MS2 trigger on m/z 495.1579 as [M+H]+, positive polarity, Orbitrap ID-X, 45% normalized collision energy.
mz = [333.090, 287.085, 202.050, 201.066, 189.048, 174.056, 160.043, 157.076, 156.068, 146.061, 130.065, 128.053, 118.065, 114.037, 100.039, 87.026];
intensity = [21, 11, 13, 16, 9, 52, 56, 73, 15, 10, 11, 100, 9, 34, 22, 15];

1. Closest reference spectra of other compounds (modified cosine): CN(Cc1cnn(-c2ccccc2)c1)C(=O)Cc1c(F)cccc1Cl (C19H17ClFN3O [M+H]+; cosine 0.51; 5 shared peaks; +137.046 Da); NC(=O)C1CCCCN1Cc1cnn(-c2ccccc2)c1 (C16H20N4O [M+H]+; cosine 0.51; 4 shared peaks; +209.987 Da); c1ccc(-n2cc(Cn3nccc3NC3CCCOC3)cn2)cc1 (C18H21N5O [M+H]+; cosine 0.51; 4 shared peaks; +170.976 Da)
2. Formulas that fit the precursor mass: C26H26N2O6S (-1.1 ppm), C16H28Cl2N10O2S (+2.4 ppm), C11H25ClF6N10OS (-4.0 ppm); 216 CHNOPSFCl formulas within 5 ppm
3. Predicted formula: C26H26N2O6S
4. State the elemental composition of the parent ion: C26H27N2O6S+
5. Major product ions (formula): 160.043 C6H10NO2S+, 157.076 C10H9N2+, 128.053 C6H10NS+
6. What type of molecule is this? Carboxylic acids and derivatives / Amino acids, peptides, and analogues
7. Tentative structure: c1ccc(C(C(=O)NC2C(=O)N3C2SC(C)(C)C3C(=O)O)C(=O)Oc2ccc3c(c2)CCC3)cc1
8. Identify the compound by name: Carindacillin
